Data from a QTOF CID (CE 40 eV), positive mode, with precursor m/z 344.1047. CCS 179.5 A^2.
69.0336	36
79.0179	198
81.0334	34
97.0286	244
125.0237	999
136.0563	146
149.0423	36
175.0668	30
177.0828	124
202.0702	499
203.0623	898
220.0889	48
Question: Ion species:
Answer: [M+H]+
Question: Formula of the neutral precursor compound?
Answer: C17H14FN3O4
Question: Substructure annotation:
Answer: carboxylic acid; amide; benzene ring; furan; pyrazole; aryl fluoride
Question: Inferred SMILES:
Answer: Cc1c(C(=O)NCc2ccc(C(=O)O)o2)cnn1-c1ccc(F)cc1
Question: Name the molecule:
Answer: 5-({[1-(4-fluorophenyl)-5-methyl-1H-pyrazol-4-yl]formamido}methyl)furan-2-carboxylic acid
